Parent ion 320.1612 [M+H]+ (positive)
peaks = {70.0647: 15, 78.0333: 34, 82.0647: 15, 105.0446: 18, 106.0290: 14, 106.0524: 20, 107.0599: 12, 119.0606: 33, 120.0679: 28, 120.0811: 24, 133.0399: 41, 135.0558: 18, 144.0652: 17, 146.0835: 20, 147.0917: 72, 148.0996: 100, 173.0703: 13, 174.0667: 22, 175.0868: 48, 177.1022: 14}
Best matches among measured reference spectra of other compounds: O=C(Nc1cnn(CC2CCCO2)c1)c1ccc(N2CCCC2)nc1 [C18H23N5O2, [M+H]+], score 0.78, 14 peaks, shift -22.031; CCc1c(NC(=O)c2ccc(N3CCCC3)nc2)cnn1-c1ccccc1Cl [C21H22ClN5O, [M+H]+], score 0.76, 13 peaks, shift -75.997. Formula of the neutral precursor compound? C16H21N3O4. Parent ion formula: C16H22N3O4+. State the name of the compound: methyl (2S,4R)-4-hydroxy-1-[6-(pyrrolidin-1-yl)pyridine-3-carbonyl]pyrrolidine-2-carboxylate. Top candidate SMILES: COC(=O)C1CC(O)CN1C(=O)c1ccc(N2CCCC2)nc1. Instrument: Bruker timsTOF Pro 2. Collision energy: 60 eV. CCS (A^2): 180.5.
